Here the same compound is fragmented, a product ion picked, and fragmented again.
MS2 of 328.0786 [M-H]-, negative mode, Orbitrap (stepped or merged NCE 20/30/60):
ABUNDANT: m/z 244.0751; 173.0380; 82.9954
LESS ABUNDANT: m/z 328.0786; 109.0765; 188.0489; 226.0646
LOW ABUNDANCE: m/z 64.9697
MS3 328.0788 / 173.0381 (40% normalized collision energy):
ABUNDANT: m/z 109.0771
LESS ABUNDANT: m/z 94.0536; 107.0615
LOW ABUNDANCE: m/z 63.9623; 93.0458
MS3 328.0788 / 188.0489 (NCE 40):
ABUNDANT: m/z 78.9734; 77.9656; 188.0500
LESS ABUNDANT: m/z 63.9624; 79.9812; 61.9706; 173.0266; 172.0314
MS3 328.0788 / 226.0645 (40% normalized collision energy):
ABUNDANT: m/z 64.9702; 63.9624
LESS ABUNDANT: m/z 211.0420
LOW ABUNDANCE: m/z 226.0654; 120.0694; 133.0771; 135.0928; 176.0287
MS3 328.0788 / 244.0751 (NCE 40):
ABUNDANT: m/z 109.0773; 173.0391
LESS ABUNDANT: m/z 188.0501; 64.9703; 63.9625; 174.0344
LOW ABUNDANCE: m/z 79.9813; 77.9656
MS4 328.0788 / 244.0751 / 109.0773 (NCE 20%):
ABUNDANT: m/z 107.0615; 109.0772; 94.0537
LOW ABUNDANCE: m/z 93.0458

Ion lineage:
C13H18N3O3S2-, minus C7H9NOS gives C6H9N2O2S-
C13H18N3O3S2-, minus C7H8OS gives C6H10N3O2S-
C13H18N3O3S2-, minus C4H6OS gives C9H12N3O2S-
C13H18N3O3S2-, minus C4H4S gives C9H14N3O3S-, minus C3H5NO3S gives C6H9N2-
So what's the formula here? C13H19N3O3S2. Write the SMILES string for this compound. Cc1nn(C)c(C)c1S(=O)(=O)NCC(C)(O)c1cccs1.
